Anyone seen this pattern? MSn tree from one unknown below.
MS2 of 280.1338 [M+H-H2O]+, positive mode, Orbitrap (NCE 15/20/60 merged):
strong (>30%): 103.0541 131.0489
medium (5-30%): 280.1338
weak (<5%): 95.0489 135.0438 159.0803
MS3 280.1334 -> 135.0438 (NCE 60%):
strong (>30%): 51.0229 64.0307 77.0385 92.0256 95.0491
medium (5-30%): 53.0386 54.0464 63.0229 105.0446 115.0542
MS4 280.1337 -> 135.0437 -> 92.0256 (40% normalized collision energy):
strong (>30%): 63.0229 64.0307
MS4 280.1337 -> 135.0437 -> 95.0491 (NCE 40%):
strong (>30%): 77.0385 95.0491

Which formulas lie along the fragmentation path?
C18H18NO2+ -(C10H11N)-> C8H7O2+ -(C2H3O)-> C6H4O+
C18H18NO2+ -(C10H11N)-> C8H7O2+ -(C2O)-> C6H7O+
{"formula": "C18H19NO3", "smiles": "COc1ccc(C(O)CNC(=O)C=Cc2ccccc2)cc1", "name": "(-)-aegeline"}
